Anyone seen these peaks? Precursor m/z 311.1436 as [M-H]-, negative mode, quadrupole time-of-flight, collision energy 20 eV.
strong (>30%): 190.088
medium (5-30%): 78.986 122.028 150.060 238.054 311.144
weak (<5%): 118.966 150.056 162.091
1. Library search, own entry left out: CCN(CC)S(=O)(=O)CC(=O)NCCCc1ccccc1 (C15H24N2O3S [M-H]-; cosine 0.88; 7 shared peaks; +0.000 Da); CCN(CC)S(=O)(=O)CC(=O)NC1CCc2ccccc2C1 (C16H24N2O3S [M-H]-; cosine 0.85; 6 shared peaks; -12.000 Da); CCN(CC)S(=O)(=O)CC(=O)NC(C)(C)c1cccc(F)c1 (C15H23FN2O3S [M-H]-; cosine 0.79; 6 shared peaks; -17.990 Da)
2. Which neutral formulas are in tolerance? C15H24N2O3S (+0.4 ppm), C13H26FO5P (+2.2 ppm), C13H29O4PS (-4.9 ppm); 35 CHNOPSFCl formulas within 10 ppm
3. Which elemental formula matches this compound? C15H24N2O3S
4. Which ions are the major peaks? 238.054 C11H12NO3S-; 150.060 C5H12NO2S-; 122.028 C3H8NO2S-; 78.986 CH3O2S-
5. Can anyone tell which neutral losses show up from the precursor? C4H11N (diethylamine) to 238.054
6. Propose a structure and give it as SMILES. CCN(CC)S(=O)(=O)CC(=O)NC(C)c1ccc(C)cc1
